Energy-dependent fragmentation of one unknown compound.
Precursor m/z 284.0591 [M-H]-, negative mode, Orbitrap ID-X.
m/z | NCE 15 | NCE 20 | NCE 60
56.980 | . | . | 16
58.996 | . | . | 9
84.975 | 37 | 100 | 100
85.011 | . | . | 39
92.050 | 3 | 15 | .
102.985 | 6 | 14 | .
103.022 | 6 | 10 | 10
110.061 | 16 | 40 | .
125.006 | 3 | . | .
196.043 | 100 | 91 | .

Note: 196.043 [C9H10NO2S-] is the top peak at low CE, replaced by 84.975 [C3HOS-] once the energy is high.
{"fragments": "196.043 C9H10NO2S-, 110.061 C6H8NO-, 102.985 C3H3O2S-, 85.011 C4H5S-, 84.975 C3HOS-, 56.980 C2HS-", "formula": "C12H15NO5S", "name": "faropenem", "smiles": "CC(O)C1C(=O)N2C(C(=O)O)=C(C3CCCO3)SC12"}
